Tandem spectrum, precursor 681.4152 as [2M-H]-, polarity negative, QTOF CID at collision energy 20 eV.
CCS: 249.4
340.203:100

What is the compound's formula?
C20H27N3O2
Major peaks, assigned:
340.203 C20H26N3O2-
